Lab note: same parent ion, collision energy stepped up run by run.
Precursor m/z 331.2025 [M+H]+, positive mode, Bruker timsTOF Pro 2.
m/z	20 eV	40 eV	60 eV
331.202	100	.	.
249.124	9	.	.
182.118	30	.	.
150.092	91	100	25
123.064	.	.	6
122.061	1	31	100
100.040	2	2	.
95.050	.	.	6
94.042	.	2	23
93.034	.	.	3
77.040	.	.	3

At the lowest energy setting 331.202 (C19H27N2O3+) is the base peak; at the highest, 122.061 (C7H8NO+) is.
fragments: 182.118 C10H16NO2+; 150.092 C9H12NO+; 122.061 C7H8NO+; 94.042 C6H6O+
formula: C19H26N2O3
smiles: CCOc1ccc(N2CC(C(=O)NC3CCCCC3)CC2=O)cc1
